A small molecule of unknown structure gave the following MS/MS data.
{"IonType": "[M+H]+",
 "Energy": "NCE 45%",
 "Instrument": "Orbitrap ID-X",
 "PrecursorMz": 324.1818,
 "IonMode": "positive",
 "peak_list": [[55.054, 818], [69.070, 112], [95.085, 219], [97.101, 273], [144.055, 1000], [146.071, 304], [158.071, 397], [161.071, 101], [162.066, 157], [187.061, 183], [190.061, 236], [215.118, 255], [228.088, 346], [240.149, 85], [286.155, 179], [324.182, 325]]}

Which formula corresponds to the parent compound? C18H21N5O. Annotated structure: c1(-c2nnc(C)o2)nnc(NCC2CCCCC2)c2ccccc12. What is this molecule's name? N-(CYCLOHEXYLMETHYL)-4-(5-METHYL-1,3,4-OXADIAZOL-2-YL)PHTHALAZIN-1-AMINE.
